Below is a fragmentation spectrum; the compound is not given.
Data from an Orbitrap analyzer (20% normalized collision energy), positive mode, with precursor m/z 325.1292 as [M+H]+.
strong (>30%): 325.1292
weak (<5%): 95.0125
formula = C17H16N4O3
smiles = n1c(-c2ccncc2)noc1C1CCCN(C(=O)c2ccco2)C1
